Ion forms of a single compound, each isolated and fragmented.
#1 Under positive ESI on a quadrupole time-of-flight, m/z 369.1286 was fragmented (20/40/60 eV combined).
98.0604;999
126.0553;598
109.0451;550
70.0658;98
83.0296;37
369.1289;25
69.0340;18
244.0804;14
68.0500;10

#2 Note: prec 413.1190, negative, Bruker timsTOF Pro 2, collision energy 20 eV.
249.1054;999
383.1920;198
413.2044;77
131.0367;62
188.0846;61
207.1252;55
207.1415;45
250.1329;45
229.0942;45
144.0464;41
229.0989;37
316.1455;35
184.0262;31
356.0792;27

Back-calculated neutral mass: 368.1213 from 369.1286 as [M+H]+; 368.1208 from 413.1190 as [M+HCOO]-.
FORMULA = C17H21FN2O4S
FRAGMENTS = from the [M+H]+ precursor, 126.0553 C6H8NO2+; 109.0451 C7H6F+; 98.0604 C5H8NO+; 70.0658 C4H8N+
SMILES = O=C1CCCN1CC(=O)N(Cc1ccccc1F)C1CCS(=O)(=O)C1
